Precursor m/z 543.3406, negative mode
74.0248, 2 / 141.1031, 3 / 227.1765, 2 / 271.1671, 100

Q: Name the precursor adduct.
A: [2M-H]-
Q: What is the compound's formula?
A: C13H24N2O4
Q: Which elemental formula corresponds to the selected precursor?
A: C26H47N4O8-
Q: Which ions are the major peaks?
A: 271.1671 C13H23N2O4-, 141.1031 C7H13N2O-
Q: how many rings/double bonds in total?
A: 3
Q: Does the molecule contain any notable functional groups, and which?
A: carboxylic acid; amide; tertiary amine; morpholine
Q: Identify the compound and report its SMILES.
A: CC1CN(C(C(=O)NCC(=O)O)C(C)C)CC(C)O1
Q: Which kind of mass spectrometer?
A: Bruker timsTOF Pro 2
Q: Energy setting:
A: 20/40/60 eV combined
Q: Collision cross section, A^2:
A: 239.3
